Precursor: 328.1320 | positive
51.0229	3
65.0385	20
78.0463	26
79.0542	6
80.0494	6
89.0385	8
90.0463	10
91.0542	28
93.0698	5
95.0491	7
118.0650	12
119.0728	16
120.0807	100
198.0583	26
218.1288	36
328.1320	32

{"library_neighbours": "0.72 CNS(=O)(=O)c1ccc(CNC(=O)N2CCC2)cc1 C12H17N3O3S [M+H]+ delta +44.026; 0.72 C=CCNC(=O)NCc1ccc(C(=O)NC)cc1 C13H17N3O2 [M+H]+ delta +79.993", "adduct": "[M+H]+", "neutral_mass": "327.1253", "candidate_formulas": "C9H22ClN7O2S (+0.9 ppm), C14H21N3O4S (-1.7 ppm), C15H22FN3S2 (+2.5 ppm), C16H22ClNO4 (+3.0 ppm), C18H13N7 (+4.5 ppm); 23 CHNOPSFCl formulas within 5 ppm", "formula": "C14H21N3O4S", "fragments": "218.1288 C12H16N3O+, 120.0807 C8H10N+, 91.0542 C7H7+", "smiles": "CN(c1cccc(CNC(=O)NC2(C)COC2)c1)S(C)(=O)=O", "instrument": "Orbitrap ID-X, MSn scans merged into one pseudo-MS2", "collision_energy": "stepped or merged NCE 20/40/45/60"}
